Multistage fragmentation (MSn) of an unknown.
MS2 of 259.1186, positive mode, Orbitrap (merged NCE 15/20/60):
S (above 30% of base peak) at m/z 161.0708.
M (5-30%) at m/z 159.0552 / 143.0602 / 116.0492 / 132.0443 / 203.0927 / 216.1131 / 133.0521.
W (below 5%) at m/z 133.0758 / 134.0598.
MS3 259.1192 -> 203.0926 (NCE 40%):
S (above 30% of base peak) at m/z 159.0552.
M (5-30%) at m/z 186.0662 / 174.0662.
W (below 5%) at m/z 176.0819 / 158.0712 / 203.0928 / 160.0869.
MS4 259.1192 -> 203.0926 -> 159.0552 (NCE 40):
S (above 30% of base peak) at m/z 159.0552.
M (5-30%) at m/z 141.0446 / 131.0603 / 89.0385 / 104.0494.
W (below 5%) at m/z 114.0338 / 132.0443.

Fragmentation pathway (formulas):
C13H15N4O2+ -(C3H4O)-> C10H11N4O+ -(CH4N2)-> C9H7N2O+
{"adduct": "[M+H]+", "formula": "C13H14N4O2", "smiles": "CCc1nc(CNc2cccc3c2C(=O)NC3)no1"}
